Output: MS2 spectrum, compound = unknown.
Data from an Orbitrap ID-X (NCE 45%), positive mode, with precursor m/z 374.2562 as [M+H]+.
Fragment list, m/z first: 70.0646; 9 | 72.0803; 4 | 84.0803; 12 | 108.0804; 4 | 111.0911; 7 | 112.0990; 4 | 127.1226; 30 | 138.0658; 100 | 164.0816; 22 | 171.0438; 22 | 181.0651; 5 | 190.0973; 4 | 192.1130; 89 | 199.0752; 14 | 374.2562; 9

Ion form [M+H]+; neutral M computed as 374.2562 - 1.0073 = 373.2489.
10 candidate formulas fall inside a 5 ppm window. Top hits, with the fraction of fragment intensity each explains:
C17H32FN5O3 0.0 ppm, 52%
C18H36N3O3P -1.4 ppm, 52%
C20H31N5O2 +3.1 ppm, 99%
C20H31N5O2 accounts for the largest share of fragment intensity and is selected (+3.1 ppm, RDBE 8).
So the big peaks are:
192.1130 C10H14N3O+, loss of C10H18N2O
164.0816 C8H10N3O+, loss of C12H22N2O
138.0658 C6H8N3O+, loss of C14H24N2O
127.1226 C7H15N2+, loss of C13H17N3O2
112.0990 C6H12N2+, loss of C14H20N3O2
111.0911 C6H11N2+, loss of C14H21N3O2
84.0803 C5H10N+, loss of C15H22N4O2; tetrahydropyridinium (piperidine type)
72.0803 C4H10N+, loss of C16H22N4O2
70.0646 C4H8N+, loss of C16H24N4O2
Bond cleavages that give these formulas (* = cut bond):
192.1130 *C1CCN(c2nccn(C)c2=O)CC1
127.1226 *CN1CCN(CC)CC1
112.0990 *N1CCN(CC)CC1
111.0911 *N1CCN(CC)CC1
Conclusion: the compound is CCN1CCN(CC#CCOC2CCN(c3nccn(C)c3=O)CC2)CC1, formula C20H31N5O2.
